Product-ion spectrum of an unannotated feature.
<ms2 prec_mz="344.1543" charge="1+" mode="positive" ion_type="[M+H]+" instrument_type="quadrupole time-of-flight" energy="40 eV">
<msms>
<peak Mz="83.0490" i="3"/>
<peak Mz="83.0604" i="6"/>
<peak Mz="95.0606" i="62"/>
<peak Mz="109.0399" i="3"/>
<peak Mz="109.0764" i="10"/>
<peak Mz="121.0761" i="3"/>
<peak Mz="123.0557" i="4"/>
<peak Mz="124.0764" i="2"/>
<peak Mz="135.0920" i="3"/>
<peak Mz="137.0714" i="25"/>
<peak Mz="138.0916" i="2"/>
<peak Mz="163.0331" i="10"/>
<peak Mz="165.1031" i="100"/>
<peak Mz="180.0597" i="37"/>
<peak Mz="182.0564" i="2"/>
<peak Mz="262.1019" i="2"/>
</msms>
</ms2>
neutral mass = 343.1467
precursor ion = C17H22N5OS+
fragments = 180.0597 C8H10N3S+; 165.1031 C9H13N2O+; 163.0331 C8H7N2S+; 137.0714 C7H9N2O+; 123.0557 C6H7N2O+; 109.0764 C6H9N2+; 95.0606 C5H7N2+; 83.0604 C4H7N2+
formula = C17H21N5OS
rdbe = 10
groups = aniline nitrogen; thiophene; pyrazole; pyrimidine
smiles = c1(C)csc2nc(C)nc(NC3CCCOC3c3cnn(C)c3)c12
